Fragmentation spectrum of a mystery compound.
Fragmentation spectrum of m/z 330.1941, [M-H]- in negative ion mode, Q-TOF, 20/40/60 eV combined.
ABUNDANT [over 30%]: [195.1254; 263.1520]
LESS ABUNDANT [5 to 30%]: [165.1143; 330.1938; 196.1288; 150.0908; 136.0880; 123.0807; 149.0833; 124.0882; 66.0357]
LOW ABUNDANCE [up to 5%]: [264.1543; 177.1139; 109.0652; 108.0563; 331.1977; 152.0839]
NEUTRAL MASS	331.2008
FORMULA	C17H25N5O2
RDBE	8
SMILES	CC(C)c1n[nH]c(C2CN(C(=O)CC(C)n3cccc3)CCO2)n1
